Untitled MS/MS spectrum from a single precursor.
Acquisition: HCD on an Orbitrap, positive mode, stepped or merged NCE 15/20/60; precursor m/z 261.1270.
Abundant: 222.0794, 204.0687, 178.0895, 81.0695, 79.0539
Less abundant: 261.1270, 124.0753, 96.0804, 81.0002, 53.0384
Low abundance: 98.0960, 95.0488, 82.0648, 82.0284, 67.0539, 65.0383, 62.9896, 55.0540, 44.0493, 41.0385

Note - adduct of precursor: [M+H]+. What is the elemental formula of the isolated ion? C11H21N2O3S+. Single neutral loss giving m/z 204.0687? C3H7N. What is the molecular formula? C11H20N2O3S. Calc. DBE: 3. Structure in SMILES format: CS(=O)(=O)CC1CCCN(C(=O)NC2CC2)C1.
